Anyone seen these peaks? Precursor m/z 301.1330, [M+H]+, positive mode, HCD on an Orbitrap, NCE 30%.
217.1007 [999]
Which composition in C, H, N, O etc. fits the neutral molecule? C12H20N4O3S. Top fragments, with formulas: 217.1007 C9H17N2O2S+. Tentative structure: O=S(=O)(NC1CCCN(Cc2nnc(C)o2)C1)C1CC1.
